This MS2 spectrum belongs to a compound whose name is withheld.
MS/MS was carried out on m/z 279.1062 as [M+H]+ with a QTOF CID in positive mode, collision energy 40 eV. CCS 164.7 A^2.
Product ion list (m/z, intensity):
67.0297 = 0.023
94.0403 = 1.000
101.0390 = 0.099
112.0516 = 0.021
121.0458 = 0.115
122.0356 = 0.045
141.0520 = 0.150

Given [M+H]+, one obtains M = 279.1062 - 1.0073 = 278.0989 Da.
26 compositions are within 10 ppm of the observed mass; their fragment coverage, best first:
C13H12F2N4O +3.6 ppm, 100%
C10H13F3N4O2 -0.5 ppm, 93%
C11H17F2N2O2P -2.3 ppm, 93%
C9H19N4O2PS +8.2 ppm, 93%
C10H16F2N4OS -8.5 ppm, 93%
Preferred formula C13H12F2N4O -- +3.6 ppm, RDBE 9, strongest fragment support.
Major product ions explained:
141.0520 C8H7F2+, loss of C5H6N4O
122.0356 C5H4N3O+, loss of C8H9F2N
101.0390 C8H5+, loss of C5H8F2N4O
94.0403 C4H4N3+, loss of C9H9F2NO
Give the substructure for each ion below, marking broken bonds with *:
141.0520 *CCc1cc(F)cc(F)c1
122.0356 *C(=O)c1nccnc1N
94.0403 *c1nccnc1N
Answer: C13H12F2N4O, Nc1nccnc1C(=O)NCCc1cc(F)cc(F)c1
